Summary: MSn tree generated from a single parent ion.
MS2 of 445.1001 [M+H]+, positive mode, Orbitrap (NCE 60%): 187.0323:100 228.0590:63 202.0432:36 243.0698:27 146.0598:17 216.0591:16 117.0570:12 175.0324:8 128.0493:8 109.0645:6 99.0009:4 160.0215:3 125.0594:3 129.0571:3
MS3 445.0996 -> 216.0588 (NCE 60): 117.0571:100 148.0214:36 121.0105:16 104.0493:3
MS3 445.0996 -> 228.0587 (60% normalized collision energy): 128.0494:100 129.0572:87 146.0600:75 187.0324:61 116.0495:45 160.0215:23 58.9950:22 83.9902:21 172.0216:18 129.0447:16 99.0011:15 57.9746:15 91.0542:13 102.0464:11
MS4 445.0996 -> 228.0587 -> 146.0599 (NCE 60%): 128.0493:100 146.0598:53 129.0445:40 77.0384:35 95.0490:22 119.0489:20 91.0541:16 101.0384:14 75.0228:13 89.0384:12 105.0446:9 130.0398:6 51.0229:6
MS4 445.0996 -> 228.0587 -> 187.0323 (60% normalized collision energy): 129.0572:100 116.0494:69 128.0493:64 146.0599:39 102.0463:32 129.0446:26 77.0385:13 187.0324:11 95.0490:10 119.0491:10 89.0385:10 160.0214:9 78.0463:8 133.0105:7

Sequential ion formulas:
C20H21N4O4S2+ -(C9H11NO4S)-> C11H10N3S+
C20H21N4O4S2+ -(C8H11NO4S)-> C12H10N3S+ -(C2H3N)-> C10H7N2S+
Question: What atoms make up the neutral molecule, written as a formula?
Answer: C20H20N4O4S2
Question: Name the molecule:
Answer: 2,5-DIMETHOXY-N-({2-METHYL-6-PHENYLIMIDAZO[2,1-B][1,3,4]THIADIAZOL-5-YL}METHYL)BENZENE-1-SULFONAMIDE
Question: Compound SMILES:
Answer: COc1ccc(OC)c(S(=O)(=O)NCc2c(-c3ccccc3)nc3sc(C)nn23)c1
